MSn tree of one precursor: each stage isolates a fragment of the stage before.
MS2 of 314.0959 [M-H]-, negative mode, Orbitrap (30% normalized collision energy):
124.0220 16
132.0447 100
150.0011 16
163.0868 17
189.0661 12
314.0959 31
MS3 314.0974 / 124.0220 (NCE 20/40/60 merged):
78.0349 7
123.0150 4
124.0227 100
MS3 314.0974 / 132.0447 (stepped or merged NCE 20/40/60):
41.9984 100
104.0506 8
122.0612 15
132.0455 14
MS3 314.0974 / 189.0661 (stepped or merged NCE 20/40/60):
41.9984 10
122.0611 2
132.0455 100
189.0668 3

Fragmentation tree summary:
C16H16N3O2S-, minus C10H10N2O2 gives C6H6NS-
C16H16N3O2S-, minus C8H10N2OS gives C8H6NO-
C16H16N3O2S-, minus C6H7NS gives C10H9N2O2-
Question: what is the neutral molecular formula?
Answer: C16H17N3O2S
Question: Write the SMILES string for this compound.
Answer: CNC(=O)Cc1ccc(NC(=O)c2cccnc2SC)cc1
